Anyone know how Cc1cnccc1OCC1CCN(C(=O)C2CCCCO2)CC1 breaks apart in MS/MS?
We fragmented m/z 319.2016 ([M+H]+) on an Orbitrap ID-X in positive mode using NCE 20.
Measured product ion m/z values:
over 30%: 210.1487 [C12H20NO2+], 98.0960 [C6H12N+]
5 to 30%: 85.0644 [C5H9O+], 319.2018 [C18H27N2O3+]
up to 5%: 182.1537 [C11H20NO+], 110.0597 [C6H8NO+]
